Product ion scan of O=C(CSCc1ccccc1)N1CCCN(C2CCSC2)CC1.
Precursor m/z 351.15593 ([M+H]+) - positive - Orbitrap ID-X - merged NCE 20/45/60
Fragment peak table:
351.15546 999 C18H27N2OS2+
91.05397 989 C7H7+
87.02606 854 C4H7S+
187.12641 114 C9H19N2S+
44.97922 108 CHS+
101.10719 98 C5H13N2+
265.13680 95 C14H21N2OS+
222.09498 73 C12H16NOS+
85.01036 59 C4H5S+
58.06493 53 C3H8N+
158.06345 39 C7H12NOS+
130.06845 37 C6H12NS+
